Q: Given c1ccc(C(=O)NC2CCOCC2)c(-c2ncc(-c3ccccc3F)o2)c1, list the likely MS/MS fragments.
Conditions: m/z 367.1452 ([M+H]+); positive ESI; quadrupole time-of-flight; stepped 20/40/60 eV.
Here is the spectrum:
- STRONG [above 30% of base peak]: 104.026, 266.062 [C16H9FNO2+]
- MEDIUM [5-30%]: 76.031 [C6H4+], 367.146 [C21H20FN2O3+]
- WEAK [below 5%]: 77.039 [C6H5+], 123.025, 183.061, 212.063
Ion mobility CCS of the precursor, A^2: 191.2
